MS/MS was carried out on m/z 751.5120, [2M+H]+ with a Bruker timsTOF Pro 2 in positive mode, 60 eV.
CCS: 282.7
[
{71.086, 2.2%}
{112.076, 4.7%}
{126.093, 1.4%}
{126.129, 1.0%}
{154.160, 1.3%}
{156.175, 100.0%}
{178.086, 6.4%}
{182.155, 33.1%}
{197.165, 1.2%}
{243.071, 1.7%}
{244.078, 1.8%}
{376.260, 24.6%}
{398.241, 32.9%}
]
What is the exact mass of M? 375.2522. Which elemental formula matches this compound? C21H33N3O3. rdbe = 7. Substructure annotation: amide, methoxy, urea, benzene ring. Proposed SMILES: COCC(=O)Nc1cccc(CNC(=O)N2CCC(C)(C)CC(C)(C)C2)c1.
